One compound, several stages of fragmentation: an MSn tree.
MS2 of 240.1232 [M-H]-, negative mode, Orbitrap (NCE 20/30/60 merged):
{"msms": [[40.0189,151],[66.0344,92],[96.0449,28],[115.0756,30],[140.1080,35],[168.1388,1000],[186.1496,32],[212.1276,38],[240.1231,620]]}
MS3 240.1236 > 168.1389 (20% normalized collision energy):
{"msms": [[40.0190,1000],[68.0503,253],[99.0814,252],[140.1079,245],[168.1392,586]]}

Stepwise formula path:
C12H18NO4- -(C2O3)-> C10H18NO-
What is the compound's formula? C12H19NO4
What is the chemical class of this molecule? Organic acids and derivatives > Carboxylic acids and derivatives > Amino acids, peptides, and analogues
Write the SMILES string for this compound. CCC(C)(C)C(=O)C(=O)N1CCCC1C(=O)O
